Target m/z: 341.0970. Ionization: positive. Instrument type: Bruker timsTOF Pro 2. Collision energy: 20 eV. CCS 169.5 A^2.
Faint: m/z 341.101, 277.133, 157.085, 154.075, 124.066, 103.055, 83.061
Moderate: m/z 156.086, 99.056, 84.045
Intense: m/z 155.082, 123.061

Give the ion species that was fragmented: [M+H]+. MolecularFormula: C15H17FN2O4S. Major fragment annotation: 123.061 C8H8F+, 99.056 C4H7N2O+, 84.045 C4H6NO+. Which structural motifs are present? amide, sulfone, benzene ring, aryl fluoride. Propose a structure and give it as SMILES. c1(C(C)S(=O)(=O)C(C)C(=O)Nc2cc(C)no2)ccc(F)cc1.
